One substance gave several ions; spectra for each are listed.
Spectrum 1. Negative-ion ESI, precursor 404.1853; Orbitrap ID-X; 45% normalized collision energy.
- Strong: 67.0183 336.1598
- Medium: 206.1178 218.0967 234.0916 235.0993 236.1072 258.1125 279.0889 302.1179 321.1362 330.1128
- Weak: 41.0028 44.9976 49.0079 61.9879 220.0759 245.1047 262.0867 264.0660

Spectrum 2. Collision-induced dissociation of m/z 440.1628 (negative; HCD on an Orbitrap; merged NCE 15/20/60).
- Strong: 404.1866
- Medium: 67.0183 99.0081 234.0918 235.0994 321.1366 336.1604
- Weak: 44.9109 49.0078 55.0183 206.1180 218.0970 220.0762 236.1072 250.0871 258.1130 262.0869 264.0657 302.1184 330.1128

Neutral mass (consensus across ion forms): 405.1926 from 404.1853 as [M-H]-, 405.1934 from 440.1628 as [M+Cl]-
1. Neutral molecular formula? C25H27NO4
2. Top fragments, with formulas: from the [M-H]- precursor, 336.1598 C21H22NO3-; 321.1362 C20H19NO3-; 258.1125 C15H16NO3-; 218.0967 C16H12N-; 67.0183 C4H3O-
3. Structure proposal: CCCCOC(=O)C1=C(C)NC2=C(C(=O)CC(c3ccccc3)C2)C1c1ccco1
